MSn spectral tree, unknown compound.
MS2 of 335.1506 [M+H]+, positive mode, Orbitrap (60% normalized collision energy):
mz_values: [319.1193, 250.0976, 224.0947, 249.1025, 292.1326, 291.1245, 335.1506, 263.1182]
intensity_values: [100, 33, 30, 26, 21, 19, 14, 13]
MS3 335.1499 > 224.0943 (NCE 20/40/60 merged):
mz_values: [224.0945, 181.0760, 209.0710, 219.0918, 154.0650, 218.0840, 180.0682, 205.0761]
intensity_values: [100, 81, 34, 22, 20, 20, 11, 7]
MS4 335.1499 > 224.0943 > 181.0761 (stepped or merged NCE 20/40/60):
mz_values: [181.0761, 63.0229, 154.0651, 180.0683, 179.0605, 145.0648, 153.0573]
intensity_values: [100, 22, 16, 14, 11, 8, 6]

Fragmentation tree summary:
C19H19N4O2+ -(C5H7N2O)-> C14H12N2O+ -(C2H3O)-> C12H9N2+
formula: C19H18N4O2
class: Phenylbenzimidazoles
name: pimobendan
smiles: COc1ccc(-c2nc3ccc(C4=NNC(=O)CC4C)cc3[nH]2)cc1
